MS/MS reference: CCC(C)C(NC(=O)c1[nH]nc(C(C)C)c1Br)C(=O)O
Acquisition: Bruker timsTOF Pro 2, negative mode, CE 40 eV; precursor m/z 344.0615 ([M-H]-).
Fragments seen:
78.9190 1000 = Br- / 117.9299 319 / 186.9878 147 = C6H8BrN2- / 82.0655 26 = C5H8N-
CCS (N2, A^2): 172.8
